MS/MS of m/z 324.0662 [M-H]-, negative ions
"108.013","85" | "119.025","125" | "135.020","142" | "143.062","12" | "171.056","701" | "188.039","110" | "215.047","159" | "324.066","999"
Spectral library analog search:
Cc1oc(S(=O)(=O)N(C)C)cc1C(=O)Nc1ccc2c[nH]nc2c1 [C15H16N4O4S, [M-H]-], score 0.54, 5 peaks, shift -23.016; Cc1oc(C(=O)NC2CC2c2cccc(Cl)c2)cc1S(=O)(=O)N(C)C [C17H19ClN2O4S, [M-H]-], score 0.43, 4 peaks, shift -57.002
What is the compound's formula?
C13H15N3O5S
Proposed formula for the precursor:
C13H14N3O5S-
Annotated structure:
Cc1oc(S(=O)(=O)N(C)C)cc1C(=O)Nc1ccncc1O
Structure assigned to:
5-(dimethylsulfamoyl)-N-(3-hydroxypyridin-4-yl)-2-methylfuran-3-carboxamide
MS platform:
Bruker timsTOF Pro 2
CE:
20 eV
CCS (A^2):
175.3
